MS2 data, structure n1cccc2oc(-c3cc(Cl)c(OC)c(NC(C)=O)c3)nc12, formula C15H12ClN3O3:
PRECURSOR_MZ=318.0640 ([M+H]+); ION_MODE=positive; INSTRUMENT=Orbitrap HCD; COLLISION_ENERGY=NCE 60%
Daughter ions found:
**s over 30%** 261.0299	288.0172
**m 5 to 30%** 233.0355	234.0191	286.0380
**w up to 5%** 233.0110	302.0327
